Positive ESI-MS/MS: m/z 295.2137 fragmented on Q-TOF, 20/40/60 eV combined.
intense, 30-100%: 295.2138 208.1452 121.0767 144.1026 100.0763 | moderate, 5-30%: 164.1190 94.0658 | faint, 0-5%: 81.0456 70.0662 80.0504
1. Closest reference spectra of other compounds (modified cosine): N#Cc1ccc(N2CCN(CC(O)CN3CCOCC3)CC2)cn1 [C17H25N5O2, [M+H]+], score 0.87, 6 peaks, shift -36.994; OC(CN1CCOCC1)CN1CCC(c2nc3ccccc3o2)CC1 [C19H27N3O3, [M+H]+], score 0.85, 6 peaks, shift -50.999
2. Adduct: [M+H]+
3. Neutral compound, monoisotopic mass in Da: 294.2056
4. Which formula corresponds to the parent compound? C15H26N4O2
5. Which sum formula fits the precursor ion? C15H27N4O2+
6. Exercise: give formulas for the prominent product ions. 208.1452 C11H18N3O+; 164.1190 C9H14N3+; 144.1026 C7H14NO2+; 121.0767 C7H9N2+; 100.0763 C5H10NO+; 94.0658 C6H8N+
7. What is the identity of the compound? 1-(morpholin-4-yl)-3-[4-(1H-pyrazol-5-yl)piperidin-1-yl]propan-2-ol
8. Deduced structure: OC(CN1CCOCC1)CN1CCC(c2ccn[nH]2)CC1
